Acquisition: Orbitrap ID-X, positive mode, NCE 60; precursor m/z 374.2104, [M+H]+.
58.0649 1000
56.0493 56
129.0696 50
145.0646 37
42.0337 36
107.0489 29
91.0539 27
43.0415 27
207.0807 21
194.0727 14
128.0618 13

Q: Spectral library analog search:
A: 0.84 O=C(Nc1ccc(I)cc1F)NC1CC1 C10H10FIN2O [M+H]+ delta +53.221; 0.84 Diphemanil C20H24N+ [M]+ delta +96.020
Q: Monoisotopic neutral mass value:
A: 373.2042
Q: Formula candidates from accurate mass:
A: C18H24FN7O (+1.3 ppm), C25H27NO2 (-2.8 ppm), C17H29ClFN5O (-3.6 ppm); 29 CHNOPSFCl formulas within 5 ppm
Q: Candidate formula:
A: C25H27NO2
Q: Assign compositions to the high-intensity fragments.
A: 145.0646 C10H9O+; 129.0696 C10H9+; 58.0649 C3H8N+; 56.0493 C3H6N+; 42.0337 C2H4N+
Q: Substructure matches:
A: phenol, secondary amine, benzene ring
Q: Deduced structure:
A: c1ccccc1C(CC)=C(c1ccc(O)cc1)c1ccc(OCCNC)cc1
Q: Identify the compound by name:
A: Endoxifen
Q: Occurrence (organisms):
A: Homo sapiens
